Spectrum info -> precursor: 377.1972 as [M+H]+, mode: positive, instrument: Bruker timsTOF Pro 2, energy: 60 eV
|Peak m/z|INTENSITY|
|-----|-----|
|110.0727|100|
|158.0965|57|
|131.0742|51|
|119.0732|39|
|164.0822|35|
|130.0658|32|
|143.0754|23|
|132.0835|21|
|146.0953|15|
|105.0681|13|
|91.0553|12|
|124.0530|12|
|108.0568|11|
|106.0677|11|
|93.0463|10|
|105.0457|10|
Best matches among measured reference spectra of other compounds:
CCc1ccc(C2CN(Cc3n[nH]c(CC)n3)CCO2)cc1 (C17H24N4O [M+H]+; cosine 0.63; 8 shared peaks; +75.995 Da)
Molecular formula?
C22H24N4O2
Which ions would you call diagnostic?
91.0553 = benzyl/tropylium
Structural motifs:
lactam; aniline nitrogen; benzene ring; pyrazole
Name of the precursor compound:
1-(1-methyl-1H-pyrazol-4-yl)-3-{[2-methyl-3-(phenoxymethyl)phenyl]amino}pyrrolidin-2-one
Give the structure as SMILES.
Cc1c(COc2ccccc2)cccc1NC1CCN(c2cnn(C)c2)C1=O
